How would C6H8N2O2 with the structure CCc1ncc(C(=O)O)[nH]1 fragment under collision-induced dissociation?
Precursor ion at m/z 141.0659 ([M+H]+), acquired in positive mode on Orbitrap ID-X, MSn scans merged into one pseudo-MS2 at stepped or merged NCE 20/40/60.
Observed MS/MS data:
[41.038, 0.03] | [52.018, 0.06] | [68.049, 0.12] | [80.049, 0.09] | [86.003, 0.08] | [95.060, 0.10] | [141.066, 1.00]
